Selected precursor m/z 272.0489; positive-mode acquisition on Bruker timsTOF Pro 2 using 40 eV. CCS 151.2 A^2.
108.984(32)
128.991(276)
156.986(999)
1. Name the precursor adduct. [M+H]+
2. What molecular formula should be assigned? C12H11ClFNO3
3. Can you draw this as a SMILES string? O=C(O)C1CCCN1C(=O)c1ccc(F)cc1Cl
